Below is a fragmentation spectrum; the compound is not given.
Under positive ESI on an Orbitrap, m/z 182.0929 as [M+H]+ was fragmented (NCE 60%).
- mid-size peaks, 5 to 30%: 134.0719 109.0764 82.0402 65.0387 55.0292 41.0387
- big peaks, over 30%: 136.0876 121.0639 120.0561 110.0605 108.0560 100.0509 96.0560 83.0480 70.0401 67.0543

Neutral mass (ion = [M+H]+): 182.0929 - 1.0073 = 181.0856 Da.
Tolerance 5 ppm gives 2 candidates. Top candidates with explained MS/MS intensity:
C8H11N3O2 +2.7 ppm, 100%
C5H12FN3O3 -3.6 ppm, 2%
C8H11N3O2 is favoured by the fragmentation data (+2.7 ppm; RDBE 5).
Reading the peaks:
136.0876 C7H10N3+, loss of formic acid (or H2O + CO) (CH2O2)
120.0561 C6H6N3+, loss of C2H6O2
108.0560 C5H6N3+, loss of C3H6O2
96.0560 C4H6N3+, loss of C4H6O2
83.0480 C3H5N3+, loss of C5H7O2
70.0401 C2H4N3+, loss of C6H8O2
67.0543 C5H7+, loss of C3H5N3O2
Everything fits C1Cn2cnnc2CCC1C(=O)O, a C8H11N3O2 molecule.
